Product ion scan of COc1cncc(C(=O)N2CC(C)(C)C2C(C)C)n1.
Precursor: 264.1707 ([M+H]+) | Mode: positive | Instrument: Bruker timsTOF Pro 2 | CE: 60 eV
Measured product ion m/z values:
high [above 30% of base peak]: m/z 109.040 [C5H5N2O+]
mid [5-30%]: m/z 82.029,79.030 [C4H3N2+]
low [below 5%]: m/z 127.051
